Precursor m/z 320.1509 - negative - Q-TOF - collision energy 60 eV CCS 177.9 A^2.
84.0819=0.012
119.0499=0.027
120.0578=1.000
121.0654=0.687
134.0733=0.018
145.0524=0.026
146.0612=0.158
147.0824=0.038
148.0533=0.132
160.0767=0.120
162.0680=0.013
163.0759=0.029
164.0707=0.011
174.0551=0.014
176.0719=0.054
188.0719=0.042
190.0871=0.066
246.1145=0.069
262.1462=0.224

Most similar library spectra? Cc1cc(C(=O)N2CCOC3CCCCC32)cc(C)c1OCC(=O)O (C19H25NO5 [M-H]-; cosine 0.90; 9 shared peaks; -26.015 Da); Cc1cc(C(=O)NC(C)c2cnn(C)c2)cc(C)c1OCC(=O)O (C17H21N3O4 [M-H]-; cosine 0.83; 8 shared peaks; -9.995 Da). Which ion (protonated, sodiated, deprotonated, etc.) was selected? [M-H]-. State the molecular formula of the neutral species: C17H23NO5. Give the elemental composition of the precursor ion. C17H22NO5-. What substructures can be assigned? carboxylic acid, amide, benzene ring. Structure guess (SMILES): Cc1cc(C(=O)N2CCOCCC2C)cc(C)c1OCC(=O)O.
